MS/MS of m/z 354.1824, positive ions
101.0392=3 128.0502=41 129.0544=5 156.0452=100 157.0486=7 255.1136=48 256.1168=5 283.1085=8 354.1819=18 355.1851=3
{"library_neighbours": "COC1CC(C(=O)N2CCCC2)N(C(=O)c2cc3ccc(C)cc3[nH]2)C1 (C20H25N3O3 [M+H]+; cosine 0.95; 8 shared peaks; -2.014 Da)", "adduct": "[M+H]+", "candidate_formulas": "C17H24FN3O4 (+0.1 ppm), C20H23N3O3 (+3.3 ppm), C17H27ClF3NO (+5.1 ppm); 44 CHNOPSFCl formulas within 10 ppm", "formula": "C20H23N3O3", "smiles": "C1C(OC)CC(C(=O)N2CCCC2)N1C(=O)c1cccc2ccncc12", "instrument": "Bruker timsTOF Pro 2", "collision_energy": "20/40/60 eV combined", "ccs": "184.8"}
